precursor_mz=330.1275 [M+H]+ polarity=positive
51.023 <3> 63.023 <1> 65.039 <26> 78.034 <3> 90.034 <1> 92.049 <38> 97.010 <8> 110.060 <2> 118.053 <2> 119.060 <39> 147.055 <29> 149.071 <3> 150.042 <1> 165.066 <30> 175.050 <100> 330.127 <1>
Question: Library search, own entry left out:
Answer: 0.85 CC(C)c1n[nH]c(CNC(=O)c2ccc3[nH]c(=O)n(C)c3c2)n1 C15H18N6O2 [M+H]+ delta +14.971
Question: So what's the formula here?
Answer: C17H19N3O2S
Question: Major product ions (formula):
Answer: 175.050 C9H7N2O2+; 149.071 C8H9N2O+; 147.055 C8H7N2O+; 119.060 C7H7N2+; 97.010 C5H5S+; 51.023 C4H3+
Question: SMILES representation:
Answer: CC(CNC(=O)c1ccc2[nH]c(=O)n(C)c2c1)Cc1cccs1
Question: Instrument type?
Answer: Orbitrap ID-X, MSn scans merged into one pseudo-MS2
Question: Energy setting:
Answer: stepped or merged NCE 20/30/40/60
